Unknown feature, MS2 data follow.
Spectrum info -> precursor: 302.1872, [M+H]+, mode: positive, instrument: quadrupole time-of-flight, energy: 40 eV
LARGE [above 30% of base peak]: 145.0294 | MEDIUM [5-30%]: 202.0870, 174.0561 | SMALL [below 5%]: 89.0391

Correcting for [M+H]+, the parent compound comes out at 302.1872 - 1.0073 = 301.1799 Da.
formula_candidates=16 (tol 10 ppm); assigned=C17H23N3O2; error=+3.0 ppm; rdbe=8
Fragment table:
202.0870 C12H12NO2+, loss of C5H12N2
174.0561 C10H8NO2+, loss of C7H16N2
145.0294 C9H5O2+, loss of C8H19N3
Bond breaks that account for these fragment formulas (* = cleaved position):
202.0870 *CCCNC(=O)c1cc2ccccc2o1
174.0561 *CNC(=O)c1cc2ccccc2o1
145.0294 *C(=O)c1cc2ccccc2o1
Answer: C17H23N3O2, CN1CCN(CCCNC(=O)c2cc3ccccc3o2)CC1
